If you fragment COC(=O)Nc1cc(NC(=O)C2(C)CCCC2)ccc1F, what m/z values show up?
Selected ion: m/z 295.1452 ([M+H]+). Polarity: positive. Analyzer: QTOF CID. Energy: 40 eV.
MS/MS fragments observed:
83.0855: 100.0
98.0403: 2.4
125.0515: 3.2
153.0466: 9.9
263.1203: 6.5
CCS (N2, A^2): 170.0
